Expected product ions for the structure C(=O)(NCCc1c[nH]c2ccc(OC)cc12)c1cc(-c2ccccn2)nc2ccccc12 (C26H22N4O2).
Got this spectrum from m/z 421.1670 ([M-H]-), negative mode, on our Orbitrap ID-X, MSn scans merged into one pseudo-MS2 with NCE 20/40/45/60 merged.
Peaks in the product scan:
421.1673: 100.0 <C26H21N4O2->, 41.9981: 57.8 <CNO->, 205.0768: 41.2 <C14H9N2->, 248.0823: 18.1 <C15H10N3O->, 261.0902: 9.7, 223.0873: 6.5, 215.0819: 6.0 <C12H11N2O2->, 145.0528: 5.8
